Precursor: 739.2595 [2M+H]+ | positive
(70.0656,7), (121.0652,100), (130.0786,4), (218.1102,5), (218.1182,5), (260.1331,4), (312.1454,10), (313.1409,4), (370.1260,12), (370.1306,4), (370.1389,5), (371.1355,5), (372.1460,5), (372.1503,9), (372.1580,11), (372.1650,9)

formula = C18H19N5O2S
fragments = 130.0786 C10H10+, 121.0652 C8H9O+, 70.0656 C4H8N+
smiles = COc1ccc(CN(C(=O)Cn2nnc(-c3cccs3)n2)C2CC2)cc1
instrument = Bruker timsTOF Pro 2
collision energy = 20/40/60 eV combined
